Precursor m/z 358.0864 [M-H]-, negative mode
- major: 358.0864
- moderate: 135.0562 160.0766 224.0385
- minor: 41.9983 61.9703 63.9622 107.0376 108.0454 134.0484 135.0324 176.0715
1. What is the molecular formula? C17H17N3O4S
2. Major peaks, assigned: 224.0385 C10H10NO3S-, 160.0766 C10H10NO-, 135.0562 C7H7N2O-, 134.0484 C7H6N2O-, 108.0454 C6H6NO-, 63.9622 O2S-, 41.9983 CNO-
3. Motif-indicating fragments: 41.9983 = cyanate
4. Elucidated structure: c12ncc(NS(=O)(=O)c3ccc(N4CCCC4=O)cc3)cc1CCO2
5. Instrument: Orbitrap ID-X
6. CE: merged NCE 20/45/60
